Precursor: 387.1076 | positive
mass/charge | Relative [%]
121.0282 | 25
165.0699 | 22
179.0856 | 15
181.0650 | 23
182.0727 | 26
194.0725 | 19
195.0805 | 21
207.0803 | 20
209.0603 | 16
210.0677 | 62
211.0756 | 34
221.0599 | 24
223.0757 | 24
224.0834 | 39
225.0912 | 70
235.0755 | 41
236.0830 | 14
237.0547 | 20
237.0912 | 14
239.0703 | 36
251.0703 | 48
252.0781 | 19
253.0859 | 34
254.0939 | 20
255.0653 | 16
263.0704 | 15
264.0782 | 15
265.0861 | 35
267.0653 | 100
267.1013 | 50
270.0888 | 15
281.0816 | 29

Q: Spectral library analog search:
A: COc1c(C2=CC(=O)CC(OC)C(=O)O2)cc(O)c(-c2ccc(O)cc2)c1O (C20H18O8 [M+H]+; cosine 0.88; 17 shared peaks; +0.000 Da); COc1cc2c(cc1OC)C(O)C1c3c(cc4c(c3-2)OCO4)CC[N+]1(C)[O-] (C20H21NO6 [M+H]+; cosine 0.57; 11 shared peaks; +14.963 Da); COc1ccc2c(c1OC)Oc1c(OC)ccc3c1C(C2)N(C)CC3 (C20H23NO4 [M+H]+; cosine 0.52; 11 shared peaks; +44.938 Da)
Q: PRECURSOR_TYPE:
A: [M+H]+
Q: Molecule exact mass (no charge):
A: 386.1002
Q: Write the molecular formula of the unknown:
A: C20H18O8
Q: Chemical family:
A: Benzenoids > Benzene and substituted derivatives > Biphenyls and derivatives
Q: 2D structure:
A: COc1cc(-c2ccc(O)cc2)c(OC)c(O)c1C1=CC(=O)OC1CC(=O)O
Q: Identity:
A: Terphenolide
Q: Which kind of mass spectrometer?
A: Orbitrap ID-X
Q: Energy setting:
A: NCE 60%
